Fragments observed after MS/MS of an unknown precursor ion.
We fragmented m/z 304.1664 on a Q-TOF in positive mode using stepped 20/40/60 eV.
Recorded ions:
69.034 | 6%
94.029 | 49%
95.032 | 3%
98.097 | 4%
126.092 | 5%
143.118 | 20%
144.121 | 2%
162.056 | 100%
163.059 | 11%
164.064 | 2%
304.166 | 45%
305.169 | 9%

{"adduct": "[M+H]+", "formula": "C16H21N3O3", "groups": "amide; tertiary amine; piperidine; furan", "smiles": "Cc1oc(-c2ccco2)nc1CN1CC(C(N)=O)CCC1C", "name": "1-{[2-(furan-2-yl)-5-methyl-1,3-oxazol-4-yl]methyl}-6-methylpiperidine-3-carboxamide"}
